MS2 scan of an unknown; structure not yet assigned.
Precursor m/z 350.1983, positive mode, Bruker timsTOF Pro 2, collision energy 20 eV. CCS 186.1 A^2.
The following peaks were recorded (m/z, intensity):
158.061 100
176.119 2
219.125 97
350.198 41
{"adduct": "[M+H]+", "fragments": "219.125 C11H15N4O+; 158.061 C10H8NO+", "formula": "C20H23N5O", "groups": "amide, benzene ring, indole, piperidine", "smiles": "c1(C(=O)N2CCC(c3n[nH]c(C4CC4)n3)CC2)cc2ccccc2n1C"}
